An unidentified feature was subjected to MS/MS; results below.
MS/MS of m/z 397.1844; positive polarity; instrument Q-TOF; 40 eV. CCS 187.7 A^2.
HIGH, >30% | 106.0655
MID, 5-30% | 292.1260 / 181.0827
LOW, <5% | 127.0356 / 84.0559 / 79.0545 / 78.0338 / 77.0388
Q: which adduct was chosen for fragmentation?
[M+H]+
Neutral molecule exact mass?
396.1762
Which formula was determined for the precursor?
C22H23F2N4O+
Which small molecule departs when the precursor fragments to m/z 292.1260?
C7H7N
Give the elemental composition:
C22H22F2N4O
What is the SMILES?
O=C(Nc1ccn(CCc2ccncc2)n1)C1(c2ccc(F)cc2F)CCCC1
